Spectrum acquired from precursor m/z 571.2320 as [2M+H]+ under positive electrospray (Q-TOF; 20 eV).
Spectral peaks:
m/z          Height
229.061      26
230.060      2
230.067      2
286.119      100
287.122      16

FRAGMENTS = 286.119 C15H16N3O3+; 229.061 C12H9N2O3+
FORMULA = C15H15N3O3
RDBE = 10
GROUPS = amide, benzene ring
SMILES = Cc1cc(C(=O)Nc2cccc(C(=O)NC3CC3)c2)no1
